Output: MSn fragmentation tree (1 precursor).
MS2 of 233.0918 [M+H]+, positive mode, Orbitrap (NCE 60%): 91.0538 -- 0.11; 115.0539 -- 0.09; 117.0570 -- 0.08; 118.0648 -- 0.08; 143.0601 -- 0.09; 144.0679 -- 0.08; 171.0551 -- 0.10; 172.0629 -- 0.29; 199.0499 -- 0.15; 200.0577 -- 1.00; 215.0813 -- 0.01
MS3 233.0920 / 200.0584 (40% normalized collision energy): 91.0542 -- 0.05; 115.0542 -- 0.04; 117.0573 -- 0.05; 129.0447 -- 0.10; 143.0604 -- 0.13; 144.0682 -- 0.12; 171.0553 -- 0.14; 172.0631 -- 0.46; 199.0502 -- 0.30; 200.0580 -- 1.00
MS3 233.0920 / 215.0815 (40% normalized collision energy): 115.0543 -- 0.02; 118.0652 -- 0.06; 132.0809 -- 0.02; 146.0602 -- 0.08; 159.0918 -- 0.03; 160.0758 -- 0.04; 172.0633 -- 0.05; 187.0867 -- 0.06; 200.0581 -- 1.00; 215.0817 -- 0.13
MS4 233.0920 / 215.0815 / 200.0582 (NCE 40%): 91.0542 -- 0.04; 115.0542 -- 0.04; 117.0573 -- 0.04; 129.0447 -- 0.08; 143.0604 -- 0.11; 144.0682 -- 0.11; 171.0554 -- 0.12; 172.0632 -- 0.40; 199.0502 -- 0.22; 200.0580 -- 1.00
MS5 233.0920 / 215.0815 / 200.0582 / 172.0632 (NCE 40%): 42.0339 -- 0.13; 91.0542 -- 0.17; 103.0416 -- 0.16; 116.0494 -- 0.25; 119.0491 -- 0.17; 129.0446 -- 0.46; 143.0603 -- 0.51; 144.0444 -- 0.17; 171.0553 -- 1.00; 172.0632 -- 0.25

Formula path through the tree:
C12H13N2O3+, minus CH5O gives C11H8N2O2+
C12H13N2O3+, minus H2O gives C12H11N2O2+, minus CH3 gives C11H8N2O2+, minus CO gives C10H8N2O+
1. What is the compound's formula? C12H12N2O3
2. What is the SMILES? c1cccc(-c2nn(C)cc2C(=O)O)c1OC
